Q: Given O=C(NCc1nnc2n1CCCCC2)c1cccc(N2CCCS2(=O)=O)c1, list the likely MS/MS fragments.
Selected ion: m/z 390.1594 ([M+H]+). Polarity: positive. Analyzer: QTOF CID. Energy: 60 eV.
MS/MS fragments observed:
Medium (5 to 30%) at m/z 105.0705 132.0813 [C9H10N+].
Large (over 30%) at m/z 104.0502 [C7H6N+] 117.0583 [C8H7N+] 132.0451 [C8H6NO+] 150.1035 [C8H12N3+] 196.0434 [C9H10NO2S+] 224.0391 [C10H10NO3S+].
Collision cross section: 194.1
